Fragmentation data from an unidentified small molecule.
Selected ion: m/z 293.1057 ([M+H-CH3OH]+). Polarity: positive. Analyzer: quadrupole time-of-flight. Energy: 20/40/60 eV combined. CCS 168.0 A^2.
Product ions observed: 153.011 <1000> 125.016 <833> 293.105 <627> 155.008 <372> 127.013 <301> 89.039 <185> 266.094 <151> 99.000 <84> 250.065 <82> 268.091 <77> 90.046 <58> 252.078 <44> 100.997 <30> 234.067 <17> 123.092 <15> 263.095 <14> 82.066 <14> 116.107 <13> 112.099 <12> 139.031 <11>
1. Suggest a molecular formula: C16H21ClN2O3
2. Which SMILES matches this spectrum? CNC(=O)C1(COC)CCCN1C(=O)c1cc(C)cc(Cl)c1
